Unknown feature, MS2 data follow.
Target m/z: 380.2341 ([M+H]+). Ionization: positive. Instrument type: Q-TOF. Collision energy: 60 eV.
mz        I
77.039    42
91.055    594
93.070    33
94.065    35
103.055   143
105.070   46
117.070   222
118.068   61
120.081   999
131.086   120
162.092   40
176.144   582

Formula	C23H29N3O2
Smiles	CC(=O)Nc1cccc(C(C)NC(=O)N2CCC(Cc3ccccc3)CC2)c1
